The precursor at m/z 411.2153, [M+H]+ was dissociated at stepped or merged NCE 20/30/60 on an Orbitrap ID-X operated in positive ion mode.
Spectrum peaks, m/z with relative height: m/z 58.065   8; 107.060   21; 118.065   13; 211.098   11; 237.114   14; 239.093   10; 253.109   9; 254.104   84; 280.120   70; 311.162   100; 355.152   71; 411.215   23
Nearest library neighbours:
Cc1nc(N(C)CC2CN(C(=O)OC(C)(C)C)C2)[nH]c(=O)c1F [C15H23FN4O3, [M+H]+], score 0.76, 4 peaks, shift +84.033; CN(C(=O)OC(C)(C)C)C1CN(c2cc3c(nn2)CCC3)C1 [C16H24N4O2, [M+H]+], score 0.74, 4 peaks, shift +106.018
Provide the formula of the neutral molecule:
C21H26N6O3
Structure, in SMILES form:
CN(CCNc1ccc2ncc(-c3ccc(C(N)=O)cc3)n2n1)C(=O)OC(C)(C)C
